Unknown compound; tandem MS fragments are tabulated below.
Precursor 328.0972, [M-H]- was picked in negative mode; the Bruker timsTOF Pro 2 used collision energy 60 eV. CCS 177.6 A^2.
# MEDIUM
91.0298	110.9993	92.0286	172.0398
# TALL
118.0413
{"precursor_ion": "C16H15ClN5O-", "fragments": "118.0413 C6H4N3-, 110.9993 C6H4Cl-", "formula": "C16H16ClN5O", "rdbe": "11", "groups": "urea; benzene ring; pyridine; aryl chloride", "smiles": "c12ccccn1c(C(C)NC(=O)NCc1ccc(Cl)cc1)nn2"}
